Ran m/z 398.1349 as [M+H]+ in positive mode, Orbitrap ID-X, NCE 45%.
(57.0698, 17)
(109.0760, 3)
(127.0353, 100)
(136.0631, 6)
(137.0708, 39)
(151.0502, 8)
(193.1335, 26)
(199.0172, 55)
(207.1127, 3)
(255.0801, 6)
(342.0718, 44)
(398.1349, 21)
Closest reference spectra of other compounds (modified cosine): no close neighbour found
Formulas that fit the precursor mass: C18H21F2N3O3S (+1.1 ppm), C15H20ClN7O4 (+2.8 ppm), C16H26F2NO4PS (-3.0 ppm); 69 CHNOPSFCl formulas within 5 ppm
Neutral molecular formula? C18H21F2N3O3S
Do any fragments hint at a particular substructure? 57.0698 = butyl cation
Assigned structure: CC(C)CN1CCn2cc(S(=O)(=O)NCc3ccc(F)cc3F)cc2C1=O
